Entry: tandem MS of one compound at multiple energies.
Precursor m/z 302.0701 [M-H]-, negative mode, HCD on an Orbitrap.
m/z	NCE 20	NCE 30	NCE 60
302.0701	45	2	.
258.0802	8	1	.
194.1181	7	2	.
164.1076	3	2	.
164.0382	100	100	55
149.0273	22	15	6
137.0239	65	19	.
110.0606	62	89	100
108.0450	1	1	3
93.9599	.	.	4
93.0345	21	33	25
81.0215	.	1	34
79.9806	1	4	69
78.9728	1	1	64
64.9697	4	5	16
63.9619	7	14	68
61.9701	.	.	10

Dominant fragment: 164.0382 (C5H10NO3S-) at low energy, 110.0606 (C6H8NO-) at high energy.
FORMULA: C12H17NO6S
SMILES: Cc1oc(CNS(=O)(=O)CC2CCCO2)cc1C(=O)O
